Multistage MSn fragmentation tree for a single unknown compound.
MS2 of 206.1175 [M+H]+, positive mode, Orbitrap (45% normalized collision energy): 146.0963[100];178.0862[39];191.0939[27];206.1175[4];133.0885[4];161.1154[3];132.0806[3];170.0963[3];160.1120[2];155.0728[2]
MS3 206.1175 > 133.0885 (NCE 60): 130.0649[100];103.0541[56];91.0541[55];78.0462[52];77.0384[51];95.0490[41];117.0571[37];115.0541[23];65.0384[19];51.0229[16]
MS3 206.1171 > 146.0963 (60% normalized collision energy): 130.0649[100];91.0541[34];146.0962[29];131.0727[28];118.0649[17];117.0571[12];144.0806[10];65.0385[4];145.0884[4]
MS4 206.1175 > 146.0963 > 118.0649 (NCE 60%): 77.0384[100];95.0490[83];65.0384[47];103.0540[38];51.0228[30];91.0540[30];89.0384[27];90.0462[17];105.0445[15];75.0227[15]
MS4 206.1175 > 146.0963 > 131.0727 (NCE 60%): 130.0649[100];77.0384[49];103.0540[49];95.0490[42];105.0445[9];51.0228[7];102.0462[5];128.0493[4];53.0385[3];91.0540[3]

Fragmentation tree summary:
C12H16NO2+ -(C3H5O2)-> C9H11N+
C12H16NO2+ -(C2H4O2)-> C10H12N+ -(C2H4)-> C8H8N+
C12H16NO2+ -(C2H4O2)-> C10H12N+ -(CH3)-> C9H9N+
Q: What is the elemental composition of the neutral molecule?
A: C12H15NO2
Q: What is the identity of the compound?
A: 2-(1-methyl-1,2,3,4-tetrahydroquinolin-6-yl)acetic acid
Q: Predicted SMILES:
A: CN1CCCc2cc(CC(=O)O)ccc21
